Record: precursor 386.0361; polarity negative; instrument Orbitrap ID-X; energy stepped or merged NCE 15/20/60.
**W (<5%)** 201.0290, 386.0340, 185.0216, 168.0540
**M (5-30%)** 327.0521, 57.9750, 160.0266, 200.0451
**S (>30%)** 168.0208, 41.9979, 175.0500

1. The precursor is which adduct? [M-H]-
2. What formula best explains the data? C18H14ClN3O3S
3. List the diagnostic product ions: 41.9979 = cyanate
4. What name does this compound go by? N-(3-chloro-4-methylbenzoyl)-N'-(2-methyl-1,3-dioxo-2,3-dihydro-1H-isoindol-5-yl)thiourea
5. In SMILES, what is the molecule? Cc1ccc(C(=O)NC(=S)Nc2ccc3c(c2)C(=O)N(C)C3=O)cc1Cl
